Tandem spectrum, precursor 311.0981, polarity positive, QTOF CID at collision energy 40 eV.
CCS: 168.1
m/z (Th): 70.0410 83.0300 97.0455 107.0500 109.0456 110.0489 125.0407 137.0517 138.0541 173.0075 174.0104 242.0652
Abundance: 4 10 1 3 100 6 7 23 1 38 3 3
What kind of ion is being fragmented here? [M+H]+. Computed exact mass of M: 310.0900. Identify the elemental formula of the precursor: C13H16FN4O2S+. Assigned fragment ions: 173.0075 C7H6FO2S+; 109.0456 C7H6F+; 70.0410 C2H4N3+. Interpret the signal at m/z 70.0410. C2H4N3+. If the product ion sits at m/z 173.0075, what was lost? C6H10N4. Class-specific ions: 109.0456 = fluorobenzyl. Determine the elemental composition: C13H15FN4O2S. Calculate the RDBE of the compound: 8. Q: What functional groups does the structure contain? sulfonamide, benzene ring, pyrrolidine, aryl fluoride. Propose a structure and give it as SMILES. Cc1ccc(F)c(S(=O)(=O)N2CCC(n3cncn3)C2)c1. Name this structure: 1-[1-(2-fluoro-5-methylbenzenesulfonyl)pyrrolidin-3-yl]-1H-1,2,4-triazole.
